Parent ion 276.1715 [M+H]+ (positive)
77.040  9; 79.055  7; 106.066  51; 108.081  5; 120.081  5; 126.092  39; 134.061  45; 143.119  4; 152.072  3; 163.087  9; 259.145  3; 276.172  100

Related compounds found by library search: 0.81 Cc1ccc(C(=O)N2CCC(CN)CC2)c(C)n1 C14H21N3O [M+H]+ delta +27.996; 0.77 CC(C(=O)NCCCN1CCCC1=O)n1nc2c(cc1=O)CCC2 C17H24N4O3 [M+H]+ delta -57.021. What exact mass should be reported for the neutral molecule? 275.1634. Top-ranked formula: C15H21N3O2. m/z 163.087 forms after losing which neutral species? C6H11NO. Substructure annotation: amide; pyridine; piperidine. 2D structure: Cc1ccncc1CC(=O)N1CCCC(CC(N)=O)C1. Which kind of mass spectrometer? Bruker timsTOF Pro 2. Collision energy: 20/40/60 eV combined. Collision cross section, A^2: 163.4.
